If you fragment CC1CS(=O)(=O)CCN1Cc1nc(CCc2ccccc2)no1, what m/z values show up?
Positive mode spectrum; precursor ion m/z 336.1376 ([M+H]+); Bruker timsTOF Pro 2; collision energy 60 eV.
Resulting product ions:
peak_mz	Relative intensity	annotation
162.0586	100	C6H12NO2S+
104.0168	38	C3H6NOS+
120.0115	35	C3H6NO2S+
96.0812	16	C6H10N+
105.0011	10	C3H5O2S+
82.0658	10	C5H8N+
77.0063	7	C2H5OS+
133.0318	5	C5H9O2S+
108.0122	2	C2H6NO2S+
68.0498	2	C4H6N+
Collision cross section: 170.2
